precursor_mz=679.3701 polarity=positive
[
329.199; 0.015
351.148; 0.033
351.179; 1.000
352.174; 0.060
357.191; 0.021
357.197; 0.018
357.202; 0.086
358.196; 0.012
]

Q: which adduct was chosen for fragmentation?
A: [2M+Na]+
Q: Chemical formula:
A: C18H24N4O2
Q: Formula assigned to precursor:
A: C36H48N8NaO4+
Q: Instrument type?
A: Bruker timsTOF Pro 2
Q: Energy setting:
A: 40 eV
Q: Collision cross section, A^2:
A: 260.4
